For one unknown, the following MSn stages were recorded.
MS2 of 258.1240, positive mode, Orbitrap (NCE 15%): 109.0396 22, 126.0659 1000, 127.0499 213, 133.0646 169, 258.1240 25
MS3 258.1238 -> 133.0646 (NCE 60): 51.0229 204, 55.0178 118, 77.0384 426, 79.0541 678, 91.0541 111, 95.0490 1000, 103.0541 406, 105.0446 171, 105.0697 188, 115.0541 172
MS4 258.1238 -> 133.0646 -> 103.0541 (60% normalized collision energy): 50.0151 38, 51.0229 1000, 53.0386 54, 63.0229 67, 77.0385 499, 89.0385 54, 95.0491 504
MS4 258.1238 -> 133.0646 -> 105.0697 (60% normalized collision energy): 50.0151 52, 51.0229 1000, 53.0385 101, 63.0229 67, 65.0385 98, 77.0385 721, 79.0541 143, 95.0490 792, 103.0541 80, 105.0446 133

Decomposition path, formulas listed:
C14H16N3O2+ -(C5H7N3O)-> C9H9O+ -(CH2O)-> C8H7+
C14H16N3O2+ -(C5H7N3O)-> C9H9O+ -(CO)-> C8H9+
1. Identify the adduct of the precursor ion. [M+H]+
2. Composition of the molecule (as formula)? C14H15N3O2
3. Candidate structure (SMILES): c1c(C(=O)NC2c3ccccc3CC2O)ncn1C
